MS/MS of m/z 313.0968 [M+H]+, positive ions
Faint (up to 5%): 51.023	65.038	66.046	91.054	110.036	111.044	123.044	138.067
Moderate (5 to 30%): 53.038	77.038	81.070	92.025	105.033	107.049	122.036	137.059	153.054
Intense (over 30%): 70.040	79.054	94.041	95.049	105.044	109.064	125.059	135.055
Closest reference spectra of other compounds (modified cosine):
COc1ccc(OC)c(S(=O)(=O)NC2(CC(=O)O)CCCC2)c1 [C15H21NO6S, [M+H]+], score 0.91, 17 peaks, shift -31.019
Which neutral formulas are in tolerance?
C12H22ClFN2S2 (-0.6 ppm), C12H16N4O4S (+1.0 ppm), C20H12N2O2 (-1.1 ppm), C15H15F3N2S (-4.1 ppm); 28 CHNOPSFCl formulas within 5 ppm
What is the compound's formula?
C12H16N4O4S
Which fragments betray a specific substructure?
77.038 = phenyl
Structure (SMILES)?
COc1ccc(S(=O)(=O)NCCn2cncn2)cc1OC
Which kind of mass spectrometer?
Orbitrap ID-X
Which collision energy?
NCE 60
